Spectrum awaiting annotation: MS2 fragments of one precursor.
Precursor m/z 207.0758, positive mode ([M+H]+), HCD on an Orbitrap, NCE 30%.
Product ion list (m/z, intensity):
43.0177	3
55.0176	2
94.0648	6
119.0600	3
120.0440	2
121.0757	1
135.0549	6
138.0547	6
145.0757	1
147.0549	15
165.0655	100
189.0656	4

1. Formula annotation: C10H10N2O3
2. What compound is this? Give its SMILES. C1CNc2ccc(C(=O)O)cc2NC1=O
